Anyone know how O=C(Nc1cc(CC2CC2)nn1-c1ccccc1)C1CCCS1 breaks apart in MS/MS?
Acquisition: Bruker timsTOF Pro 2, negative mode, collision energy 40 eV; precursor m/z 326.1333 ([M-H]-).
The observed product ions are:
212.118,100 "C13H14N3-"
266.132,9
285.097,10
292.145,79 "C18H18N3O-"
CCS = 186.2
